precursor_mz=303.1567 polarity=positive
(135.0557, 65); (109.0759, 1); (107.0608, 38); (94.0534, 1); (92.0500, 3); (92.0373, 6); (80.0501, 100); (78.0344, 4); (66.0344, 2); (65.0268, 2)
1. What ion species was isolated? [M+H]+
2. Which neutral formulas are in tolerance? C14H18N6O2 (+1.0 ppm), C9H18F4N6O (+5.3 ppm), C13H22N2O6 (+5.4 ppm), C18H22O4 (-7.9 ppm); 30 CHNOPSFCl formulas within 10 ppm
3. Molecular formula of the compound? C14H18N6O2
4. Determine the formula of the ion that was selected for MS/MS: C14H19N6O2+
5. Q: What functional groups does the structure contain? amide, pyridine, piperidine
6. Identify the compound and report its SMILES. CNc1ccc(C(=O)N2CCCCC2c2nc(=O)[nH][nH]2)cn1
7. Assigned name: 5-{1-[6-(methylamino)pyridine-3-carbonyl]piperidin-2-yl}-2,3-dihydro-1H-1,2,4-triazol-3-one
8. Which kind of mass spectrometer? Bruker timsTOF Pro 2
9. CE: 60 eV
10. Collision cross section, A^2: 179.9
